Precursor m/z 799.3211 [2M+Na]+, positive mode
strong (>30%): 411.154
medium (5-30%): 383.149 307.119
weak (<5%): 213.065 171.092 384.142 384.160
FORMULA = C21H20N6O2
PRECURSOR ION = C42H40N12NaO4+
FRAGMENTS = 411.154 C21H20N6NaO2+; 171.092 C11H11N2+
GROUPS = amide; benzene ring; pyrazole
SMILES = CN(Cc1cnn(Cc2ccccc2)c1)C(=O)Cn1nnc2ccccc2c1=O
NAME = N-[(1-benzyl-1H-pyrazol-4-yl)methyl]-N-methyl-2-(4-oxo-3,4-dihydro-1,2,3-benzotriazin-3-yl)acetamide
INSTRUMENT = Bruker timsTOF Pro 2
COLLISION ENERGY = 20/40/60 eV combined
CCS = 268.8
